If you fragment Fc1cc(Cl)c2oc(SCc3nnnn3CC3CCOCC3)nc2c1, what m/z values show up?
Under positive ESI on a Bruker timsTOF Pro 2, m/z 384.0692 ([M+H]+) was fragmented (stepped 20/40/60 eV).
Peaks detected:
384.071	34
285.996	7
240.964	3
215.969	18
203.969	6
202.960	5
201.953	5
180.997	2
173.959	3
171.997	43
144.986	4
136.020	4
128.991	4
121.033	3
120.025	2
116.991	4
99.081	100
81.071	18
79.055	7
69.071	5
